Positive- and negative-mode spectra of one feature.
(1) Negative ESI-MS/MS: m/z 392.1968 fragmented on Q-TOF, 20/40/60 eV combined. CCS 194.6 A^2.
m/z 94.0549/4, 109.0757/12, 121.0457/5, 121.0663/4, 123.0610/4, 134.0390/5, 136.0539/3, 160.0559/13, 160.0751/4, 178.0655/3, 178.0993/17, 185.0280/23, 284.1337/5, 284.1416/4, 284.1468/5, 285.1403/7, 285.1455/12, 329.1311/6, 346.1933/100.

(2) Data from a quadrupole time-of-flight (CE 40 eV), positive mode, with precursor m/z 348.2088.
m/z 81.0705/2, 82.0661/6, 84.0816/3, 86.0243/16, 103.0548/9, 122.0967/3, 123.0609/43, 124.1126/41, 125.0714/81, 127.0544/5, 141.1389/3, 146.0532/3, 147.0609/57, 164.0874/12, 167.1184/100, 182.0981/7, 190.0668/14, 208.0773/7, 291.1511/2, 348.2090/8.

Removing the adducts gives 347.1986 from 392.1968 as [M+HCOO]-; 347.2015 from 348.2088 as [M+H]+.
formula	C19H26FN3O2
fragments	from the [M+HCOO]- precursor, 346.1933 C19H25FN3O2-, 160.0559 C10H7FN-, 123.0610 C8H8F-, 121.0457 C8H6F-, 109.0757 C6H9N2-
smiles	CC1CC(NC(=O)N2CC(O)CC2c2cccc(F)c2)CN1C1CC1
